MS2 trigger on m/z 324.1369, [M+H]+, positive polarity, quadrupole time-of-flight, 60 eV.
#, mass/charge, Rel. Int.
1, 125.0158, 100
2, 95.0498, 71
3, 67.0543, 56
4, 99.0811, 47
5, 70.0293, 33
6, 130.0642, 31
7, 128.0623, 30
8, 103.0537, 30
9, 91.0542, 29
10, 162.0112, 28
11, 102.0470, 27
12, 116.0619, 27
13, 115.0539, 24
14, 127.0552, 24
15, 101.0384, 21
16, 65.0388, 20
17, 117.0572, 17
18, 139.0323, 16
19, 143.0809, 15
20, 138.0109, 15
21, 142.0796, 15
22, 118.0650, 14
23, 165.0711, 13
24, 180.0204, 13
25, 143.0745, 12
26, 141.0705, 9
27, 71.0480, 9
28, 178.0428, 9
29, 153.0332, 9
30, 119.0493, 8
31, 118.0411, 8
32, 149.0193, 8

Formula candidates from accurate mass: C10H21F4N3O2S (+1.7 ppm), C17H22ClNO3 (+2.5 ppm), C12H23Cl2N5O (+5.1 ppm), C16H19F2N3S (+8.8 ppm); 40 CHNOPSFCl formulas within 10 ppm
MolecularFormula: C17H22ClNO3
Proposed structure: O(C)CC1(C(=O)N2CCOC(c3cccc(Cl)c3)C2)CCC1
